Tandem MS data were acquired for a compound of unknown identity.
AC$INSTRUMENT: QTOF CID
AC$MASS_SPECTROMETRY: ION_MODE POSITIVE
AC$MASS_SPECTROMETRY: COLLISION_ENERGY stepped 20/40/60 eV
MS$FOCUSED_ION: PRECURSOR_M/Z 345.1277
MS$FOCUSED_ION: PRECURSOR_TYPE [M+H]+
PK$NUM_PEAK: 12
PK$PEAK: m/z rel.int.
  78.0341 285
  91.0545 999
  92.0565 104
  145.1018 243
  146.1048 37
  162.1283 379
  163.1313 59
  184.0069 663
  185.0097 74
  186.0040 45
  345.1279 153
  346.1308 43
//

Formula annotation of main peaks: 184.0069 C7H6NO3S+, 162.1283 C11H16N+, 145.1018 C11H13+, 91.0545 C7H7+, 78.0341 C5H4N+
m/z 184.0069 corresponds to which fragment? C7H6NO3S+
Interpret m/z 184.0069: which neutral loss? C11H15N
Identify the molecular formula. C18H20N2O3S
What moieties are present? amide, benzene ring, pyridine
Inferred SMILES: O=C(CS(=O)(=O)c1ccccn1)NCC1(c2ccccc2)CCC1
State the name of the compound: N-[(1-phenylcyclobutyl)methyl]-2-(pyridine-2-sulfonyl)acetamide
